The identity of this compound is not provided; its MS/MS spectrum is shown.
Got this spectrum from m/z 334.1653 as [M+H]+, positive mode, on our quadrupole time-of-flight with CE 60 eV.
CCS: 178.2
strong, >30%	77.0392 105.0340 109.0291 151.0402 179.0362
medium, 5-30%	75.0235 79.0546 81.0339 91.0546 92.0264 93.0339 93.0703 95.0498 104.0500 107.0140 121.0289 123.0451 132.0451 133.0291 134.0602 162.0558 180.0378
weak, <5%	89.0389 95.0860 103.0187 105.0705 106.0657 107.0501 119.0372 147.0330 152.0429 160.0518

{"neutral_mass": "333.1576", "precursor_ion": "C18H24NO5+", "fragments": "179.0362 C9H7O4+; 151.0402 C8H7O3+; 105.0340 C7H5O+; 93.0339 C6H5O+; 77.0392 C6H5+", "diagnostic_ions": "105.0340 = benzoyl, 77.0392 = phenyl", "formula": "C18H23NO5", "rdbe": "8", "groups": "carboxylic acid, amide, benzene ring, pyrrolidine", "smiles": "CC1N(C(=O)c2cccc(OCC(=O)O)c2)CCC12CCOCC2"}
